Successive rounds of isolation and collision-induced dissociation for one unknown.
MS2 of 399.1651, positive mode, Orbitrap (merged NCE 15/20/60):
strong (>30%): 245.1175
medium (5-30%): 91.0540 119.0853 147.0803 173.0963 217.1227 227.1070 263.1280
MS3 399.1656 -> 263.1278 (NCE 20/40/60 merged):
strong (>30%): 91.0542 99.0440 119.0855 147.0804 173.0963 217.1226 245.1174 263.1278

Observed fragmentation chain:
C19H27O9+ -(C4H8O5)-> C15H19O4+
{"adduct": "[M+H]+", "formula": "C19H26O9", "smiles": "C=C(COC(=O)C(O)C(O)CO)C12OC1C1(C)C(=CC2=O)C(O)C(O)CC1C"}
